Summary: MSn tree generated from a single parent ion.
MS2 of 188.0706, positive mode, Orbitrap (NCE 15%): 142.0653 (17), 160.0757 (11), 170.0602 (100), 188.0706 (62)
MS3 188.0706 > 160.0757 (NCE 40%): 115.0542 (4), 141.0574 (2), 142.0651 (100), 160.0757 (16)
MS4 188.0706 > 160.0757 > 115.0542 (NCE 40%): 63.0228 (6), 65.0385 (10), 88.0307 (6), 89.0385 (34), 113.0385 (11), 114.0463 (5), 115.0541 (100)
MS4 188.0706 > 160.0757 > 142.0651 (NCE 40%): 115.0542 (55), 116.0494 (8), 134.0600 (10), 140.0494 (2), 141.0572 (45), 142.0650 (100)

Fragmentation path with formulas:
C11H10NO2+ -(CO)-> C10H10NO+ -(CH3NO)-> C9H7+
C11H10NO2+ -(CO)-> C10H10NO+ -(H2O)-> C10H8N+
Question: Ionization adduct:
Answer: [M+H]+
Question: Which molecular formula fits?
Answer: C11H9NO2
Question: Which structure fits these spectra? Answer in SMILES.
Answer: O=C(O)Cc1cccc2cccnc12
Question: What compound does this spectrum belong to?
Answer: Quinolin-8-yl-acetic acid
